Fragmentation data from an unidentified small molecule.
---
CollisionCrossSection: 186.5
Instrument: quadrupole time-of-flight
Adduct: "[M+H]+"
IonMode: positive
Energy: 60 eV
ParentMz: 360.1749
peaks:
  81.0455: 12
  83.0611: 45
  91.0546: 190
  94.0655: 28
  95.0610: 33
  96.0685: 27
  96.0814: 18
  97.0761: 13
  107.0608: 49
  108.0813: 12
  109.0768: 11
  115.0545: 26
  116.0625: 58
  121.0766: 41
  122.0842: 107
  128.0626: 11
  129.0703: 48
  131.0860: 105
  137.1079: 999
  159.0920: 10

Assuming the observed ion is [M+H]+, M is 360.1749 - 1.0073 = 359.1676 Da.
Of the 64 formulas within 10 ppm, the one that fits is C19H25N3O2S (+2.4 ppm, RDBE 9).
Peak-by-peak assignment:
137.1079 C8H13N2+, loss of C11H13NO2S
131.0860 C10H11+, loss of C9H15N3O2S
122.0842 C7H10N2+, loss of C12H16NO2S
116.0625 C9H8+, loss of C10H18N3O2S
91.0546 C7H7+, loss of C12H19N3O2S; benzyl/tropylium
The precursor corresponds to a C19H25N3O2S species with structure c12ccc(S(=O)(=O)N3CC(C)(C)C3c3nccn3C)cc1CCCC2.
